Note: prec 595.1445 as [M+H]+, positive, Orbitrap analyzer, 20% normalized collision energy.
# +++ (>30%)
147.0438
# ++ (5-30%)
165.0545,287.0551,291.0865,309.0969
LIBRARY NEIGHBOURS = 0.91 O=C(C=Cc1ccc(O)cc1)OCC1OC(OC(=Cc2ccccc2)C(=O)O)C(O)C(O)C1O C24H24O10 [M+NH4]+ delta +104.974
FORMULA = C30H26O13
FRAGMENTS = 291.0865 C15H15O6+; 287.0551 C15H11O6+; 147.0438 C9H7O2+
CLASS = Phenylpropanoids and polyketides > Flavonoids > Flavonoid glycosides
NP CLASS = Shikimates and Phenylpropanoids; Flavonoids
NAME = Tiliroside
SMILES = O=C(C=Cc1ccc(O)cc1)OCC1OC(Oc2c(-c3ccc(O)cc3)oc3cc(O)cc(O)c3c2=O)C(O)C(O)C1O
